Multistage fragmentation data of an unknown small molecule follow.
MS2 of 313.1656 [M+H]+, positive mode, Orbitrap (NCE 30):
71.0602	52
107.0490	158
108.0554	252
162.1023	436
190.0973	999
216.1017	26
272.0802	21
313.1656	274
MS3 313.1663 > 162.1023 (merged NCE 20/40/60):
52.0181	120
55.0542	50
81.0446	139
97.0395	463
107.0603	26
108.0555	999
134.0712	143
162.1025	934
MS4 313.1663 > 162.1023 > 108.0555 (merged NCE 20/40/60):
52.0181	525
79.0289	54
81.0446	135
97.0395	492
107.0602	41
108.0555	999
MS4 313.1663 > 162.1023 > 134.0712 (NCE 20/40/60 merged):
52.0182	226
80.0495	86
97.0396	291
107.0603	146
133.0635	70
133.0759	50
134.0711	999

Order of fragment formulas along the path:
C17H21N4O2+ -(C8H9NO2)-> C9H12N3+ -(C4H6)-> C5H6N3+
C17H21N4O2+ -(C8H9NO2)-> C9H12N3+ -(C2H4)-> C7H8N3+
formula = C17H20N4O2
smiles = O=C(NCc1cccc(O)c1)C1CCN(c2cnccn2)CC1
